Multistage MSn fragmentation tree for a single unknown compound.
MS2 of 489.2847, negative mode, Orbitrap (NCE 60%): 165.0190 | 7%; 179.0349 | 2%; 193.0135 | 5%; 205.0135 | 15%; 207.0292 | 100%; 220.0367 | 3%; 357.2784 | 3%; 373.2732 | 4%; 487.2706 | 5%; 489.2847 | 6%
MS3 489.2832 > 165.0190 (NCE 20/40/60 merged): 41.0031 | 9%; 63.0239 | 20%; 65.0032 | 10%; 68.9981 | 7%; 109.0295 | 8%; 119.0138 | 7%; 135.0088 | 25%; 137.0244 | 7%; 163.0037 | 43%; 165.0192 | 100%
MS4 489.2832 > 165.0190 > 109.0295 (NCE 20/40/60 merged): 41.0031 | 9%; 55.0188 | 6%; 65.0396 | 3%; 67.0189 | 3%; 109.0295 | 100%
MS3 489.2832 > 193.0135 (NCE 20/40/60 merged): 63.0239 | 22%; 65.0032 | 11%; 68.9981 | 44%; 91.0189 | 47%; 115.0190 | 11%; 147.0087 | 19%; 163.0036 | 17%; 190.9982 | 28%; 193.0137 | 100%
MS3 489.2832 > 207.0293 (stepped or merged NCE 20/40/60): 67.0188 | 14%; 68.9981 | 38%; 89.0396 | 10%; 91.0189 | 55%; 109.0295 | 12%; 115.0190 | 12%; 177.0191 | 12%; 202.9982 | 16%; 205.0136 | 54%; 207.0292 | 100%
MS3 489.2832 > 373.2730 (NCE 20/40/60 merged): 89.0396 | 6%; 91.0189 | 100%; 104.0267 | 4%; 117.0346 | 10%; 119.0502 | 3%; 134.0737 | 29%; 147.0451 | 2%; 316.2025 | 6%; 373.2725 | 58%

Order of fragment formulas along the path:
C28H41O7- -(C20H36O3)-> C8H5O4- -(C2O2)-> C6H5O2-
C28H41O7- -(C19H36O2)-> C9H5O5-
C28H41O7- -(C18H34O2)-> C10H7O5-
C28H41O7- -(C4H4O4)-> C24H37O3-
Adduct	[M-H]-
Formula	C28H42O7
Smiles	CC(C)CC(c1c(O)c(C=O)c(O)c(C=O)c1O)C1CCC(C)(O)C2CC(C(C)(C)O)CCC12C
Name	Macrocarpal J
